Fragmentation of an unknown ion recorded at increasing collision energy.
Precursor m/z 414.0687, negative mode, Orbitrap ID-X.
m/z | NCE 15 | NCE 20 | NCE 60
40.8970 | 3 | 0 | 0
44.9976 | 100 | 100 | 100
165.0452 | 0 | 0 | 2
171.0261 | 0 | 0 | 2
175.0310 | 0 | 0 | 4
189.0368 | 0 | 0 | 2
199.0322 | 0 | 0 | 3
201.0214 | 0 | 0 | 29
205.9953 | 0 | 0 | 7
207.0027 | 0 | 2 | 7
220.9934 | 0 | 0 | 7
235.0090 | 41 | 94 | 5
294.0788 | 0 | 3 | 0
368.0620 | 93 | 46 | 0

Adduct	[M+HCOO]-
Fragments	368.0620 C19H15ClN3OS-
Formula	C19H16ClN3OS
Smiles	O=C(CSc1ccc(-c2ccc(Cl)cc2)nn1)NCc1ccccc1
